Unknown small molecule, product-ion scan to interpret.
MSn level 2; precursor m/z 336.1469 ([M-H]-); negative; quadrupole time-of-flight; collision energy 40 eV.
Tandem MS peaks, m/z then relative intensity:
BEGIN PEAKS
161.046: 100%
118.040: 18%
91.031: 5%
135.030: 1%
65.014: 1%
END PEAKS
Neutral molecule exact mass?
337.1539
Deduce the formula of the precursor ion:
C18H18N5O2-
Major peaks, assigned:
161.046 C7H5N4O-; 118.040 C6H4N3-
Determine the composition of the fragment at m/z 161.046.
C7H5N4O-
Which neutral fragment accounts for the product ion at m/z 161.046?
C11H13NO
Write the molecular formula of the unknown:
C18H19N5O2
Total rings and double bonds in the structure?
12
Detected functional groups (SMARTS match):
amide, benzene ring, pyrazole, pyrimidine
Resolved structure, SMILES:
CCc1ccc(CC)c(NC(=O)c2ccnc3c(C(N)=O)cnn23)c1
